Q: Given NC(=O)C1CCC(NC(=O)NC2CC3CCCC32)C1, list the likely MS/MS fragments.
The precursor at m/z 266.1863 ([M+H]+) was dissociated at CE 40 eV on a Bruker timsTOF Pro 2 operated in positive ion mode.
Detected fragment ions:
strong (>30%): 112.076 [C6H10NO+]
medium (5-30%): 67.054 [C5H7+] 69.070 [C5H9+] 95.086 [C7H11+] 138.055 [C7H8NO2+]
weak (<5%): 84.081 [C5H10N+] 95.049 [C6H7O+] 129.102 [C6H13N2O+]
CCS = 164.6
